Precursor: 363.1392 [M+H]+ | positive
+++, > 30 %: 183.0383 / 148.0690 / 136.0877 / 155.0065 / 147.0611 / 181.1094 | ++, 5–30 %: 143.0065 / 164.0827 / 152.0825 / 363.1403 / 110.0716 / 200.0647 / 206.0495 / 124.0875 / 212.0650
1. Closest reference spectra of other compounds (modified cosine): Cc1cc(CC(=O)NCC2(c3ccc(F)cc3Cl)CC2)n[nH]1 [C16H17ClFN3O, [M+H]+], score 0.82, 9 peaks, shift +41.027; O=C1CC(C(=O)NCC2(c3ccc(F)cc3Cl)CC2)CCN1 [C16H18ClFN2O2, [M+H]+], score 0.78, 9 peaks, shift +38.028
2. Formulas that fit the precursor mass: C8H21ClF2N10S (-2.4 ppm), C18H20ClFN4O (+2.6 ppm), C14H25ClF2O6 (+3.2 ppm); 50 CHNOPSFCl formulas within 5 ppm
3. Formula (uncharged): C18H20ClFN4O
4. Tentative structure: Cc1nnc2n1CC(C(=O)NCC1(c3ccc(F)cc3Cl)CC1)CC2
5. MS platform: Orbitrap ID-X
6. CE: 45% (normalized)
